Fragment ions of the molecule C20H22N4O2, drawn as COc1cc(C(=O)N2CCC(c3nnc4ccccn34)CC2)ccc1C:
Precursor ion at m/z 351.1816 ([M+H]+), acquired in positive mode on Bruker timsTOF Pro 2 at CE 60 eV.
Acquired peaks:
65.039=3 (C5H5+), 77.039=26 (C6H5+), 91.055=100 (C7H7+), 93.046=3, 93.071=4 (C7H9+), 105.034=7 (C7H5O+), 106.042=14, 121.066=32 (C8H9O+), 149.061=26 (C9H9O2+)
Ion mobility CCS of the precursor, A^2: 186.9
